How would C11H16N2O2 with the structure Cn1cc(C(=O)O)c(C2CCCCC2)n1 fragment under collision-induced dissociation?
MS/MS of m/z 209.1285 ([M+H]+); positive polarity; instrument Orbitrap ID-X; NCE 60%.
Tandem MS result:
41.038 2 C3H5+, 42.034 4, 53.038 2 C4H5+, 55.054 100 C4H7+, 56.049 3, 82.028 2, 83.060 12 C4H7N2+, 83.085 3 C6H11+, 109.039 12 C5H5N2O+, 127.050 4 C5H7N2O2+
